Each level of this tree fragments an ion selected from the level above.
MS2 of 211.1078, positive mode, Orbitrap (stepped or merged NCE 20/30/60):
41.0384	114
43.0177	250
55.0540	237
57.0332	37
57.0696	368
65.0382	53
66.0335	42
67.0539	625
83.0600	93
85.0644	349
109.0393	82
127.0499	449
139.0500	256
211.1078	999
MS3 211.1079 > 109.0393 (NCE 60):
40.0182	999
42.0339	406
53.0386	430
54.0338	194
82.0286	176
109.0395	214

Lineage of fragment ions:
C10H15N2O3+ -(C5H10O2)-> C5H5N2O+
The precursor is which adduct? [M+H]+. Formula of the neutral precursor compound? C10H14N2O3. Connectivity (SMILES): c1(C(=O)O)cnn(C2CCOCC2)c1C. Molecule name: 5-methyl-1-(oxan-4-yl)-1H-pyrazole-4-carboxylic acid.
